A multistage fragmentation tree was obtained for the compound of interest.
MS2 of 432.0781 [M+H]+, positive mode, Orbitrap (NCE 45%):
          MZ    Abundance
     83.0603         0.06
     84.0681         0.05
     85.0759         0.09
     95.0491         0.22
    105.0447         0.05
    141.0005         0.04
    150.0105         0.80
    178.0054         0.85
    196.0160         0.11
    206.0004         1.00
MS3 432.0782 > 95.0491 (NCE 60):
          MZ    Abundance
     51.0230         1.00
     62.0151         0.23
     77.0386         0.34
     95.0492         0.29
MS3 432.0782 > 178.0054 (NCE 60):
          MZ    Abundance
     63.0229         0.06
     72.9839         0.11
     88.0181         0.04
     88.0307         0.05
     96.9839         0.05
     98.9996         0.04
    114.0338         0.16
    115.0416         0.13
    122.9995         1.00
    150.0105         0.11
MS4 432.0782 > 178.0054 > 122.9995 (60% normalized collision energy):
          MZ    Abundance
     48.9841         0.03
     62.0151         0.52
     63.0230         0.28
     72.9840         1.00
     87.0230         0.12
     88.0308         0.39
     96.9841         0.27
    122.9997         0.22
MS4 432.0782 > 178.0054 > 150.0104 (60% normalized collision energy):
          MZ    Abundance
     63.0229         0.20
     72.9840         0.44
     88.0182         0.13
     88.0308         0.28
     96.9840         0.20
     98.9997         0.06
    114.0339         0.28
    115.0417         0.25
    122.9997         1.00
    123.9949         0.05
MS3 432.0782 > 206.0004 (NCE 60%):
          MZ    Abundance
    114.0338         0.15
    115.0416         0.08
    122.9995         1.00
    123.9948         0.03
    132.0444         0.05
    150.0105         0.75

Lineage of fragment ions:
C20H19ClN3O4S+ -(C11H14N2O3S)-> C9H5ClNO+ -(C2HNO)-> C7H4Cl+
C20H19ClN3O4S+ -(C11H14N2O3S)-> C9H5ClNO+ -(CO)-> C8H5ClN+
C20H19ClN3O4S+ -(C10H14N2O2S)-> C10H5ClNO2+
1. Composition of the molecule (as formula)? C20H18ClN3O4S
2. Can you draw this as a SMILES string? O=C(c1cc(=O)[nH]c2ccc(Cl)cc12)N1CCN(S(=O)(=O)c2ccccc2)CC1
